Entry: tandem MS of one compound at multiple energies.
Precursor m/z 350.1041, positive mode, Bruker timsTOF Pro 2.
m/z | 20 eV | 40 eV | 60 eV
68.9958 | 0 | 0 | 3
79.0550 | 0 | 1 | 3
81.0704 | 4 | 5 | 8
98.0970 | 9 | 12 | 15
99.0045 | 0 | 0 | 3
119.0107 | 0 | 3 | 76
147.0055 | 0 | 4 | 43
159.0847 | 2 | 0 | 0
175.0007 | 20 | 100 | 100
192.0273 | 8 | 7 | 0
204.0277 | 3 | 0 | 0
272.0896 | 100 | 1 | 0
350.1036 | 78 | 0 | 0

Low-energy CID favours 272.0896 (C13H13F3NO2+), whereas high-energy CID favours 175.0007 (C7H2F3O2+).
- Which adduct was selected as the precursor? [M+H]+
- Key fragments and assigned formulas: 272.0896 C13H13F3NO2+, 175.0007 C7H2F3O2+, 147.0055 C6H2F3O+, 119.0107 C5H2F3+, 98.0970 C6H12N+
- Candidate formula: C15H18F3NO3S
- SMILES: CCS(=O)C1CCCCC1NC(=O)c1cc(F)c(F)c(O)c1F
